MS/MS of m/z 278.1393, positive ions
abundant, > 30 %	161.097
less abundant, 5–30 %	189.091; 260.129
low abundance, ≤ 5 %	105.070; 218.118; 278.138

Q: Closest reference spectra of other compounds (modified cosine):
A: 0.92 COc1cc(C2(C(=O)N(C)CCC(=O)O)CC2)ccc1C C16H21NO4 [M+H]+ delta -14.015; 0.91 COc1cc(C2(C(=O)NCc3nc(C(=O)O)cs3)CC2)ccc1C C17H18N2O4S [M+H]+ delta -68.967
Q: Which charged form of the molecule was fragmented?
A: [M+H]+
Q: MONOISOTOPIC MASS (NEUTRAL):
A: 277.1314
Q: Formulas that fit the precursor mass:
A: C8H16F5N5 (-2.0 ppm), C15H19NO4 (+2.2 ppm), C13H24FNS2 (-5.0 ppm); 16 CHNOPSFCl formulas within 10 ppm
Q: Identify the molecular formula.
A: C15H19NO4
Q: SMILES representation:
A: c1c(C2(C(=O)NCCC(=O)O)CC2)ccc(C)c1OC
Q: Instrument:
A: Bruker timsTOF Pro 2
Q: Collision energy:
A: 20 eV
Q: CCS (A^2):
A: 167.1
